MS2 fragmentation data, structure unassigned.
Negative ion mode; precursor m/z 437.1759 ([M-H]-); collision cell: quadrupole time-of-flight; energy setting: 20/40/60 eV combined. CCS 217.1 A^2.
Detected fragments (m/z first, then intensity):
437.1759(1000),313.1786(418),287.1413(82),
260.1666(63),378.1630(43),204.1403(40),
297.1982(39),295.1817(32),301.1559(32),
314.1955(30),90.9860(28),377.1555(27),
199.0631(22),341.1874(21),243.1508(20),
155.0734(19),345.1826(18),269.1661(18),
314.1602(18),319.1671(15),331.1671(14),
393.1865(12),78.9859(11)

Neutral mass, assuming [M-H]-: 437.1759 + 1.0073 = 438.1832 Da.
Accurate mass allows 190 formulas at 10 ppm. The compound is C21H30N2O6S (+1.6 ppm, 8 rings plus double bonds).
Here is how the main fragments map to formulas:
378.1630 C19H26N2O4S-, loss of C2H3O2
301.1559 C17H21N2O3-, loss of C4H8O3S
297.1982 C19H25N2O-, loss of C2H4O5S
295.1817 C19H23N2O-, loss of C2H6O5S
287.1413 C16H19N2O3-, loss of C5H10O3S
204.1403 C13H18NO-, loss of C8H11NO5S
Fragment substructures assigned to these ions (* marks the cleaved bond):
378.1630 *C1(NC(=O)c2ccc(CN3CC(C)OC(C)C3)cc2)CCS(=O)(=O)CC1
204.1403 *c1ccc(CN2CC(C)OC(C)C2)cc1
Here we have methyl 4-{4-[(2,6-dimethylmorpholin-4-yl)methyl]benzamido}-1,1-dioxo-1lambda6-thiane-4-carboxylate, C21H30N2O6S, whose SMILES is COC(=O)C1(NC(=O)c2ccc(CN3CC(C)OC(C)C3)cc2)CCS(=O)(=O)CC1.
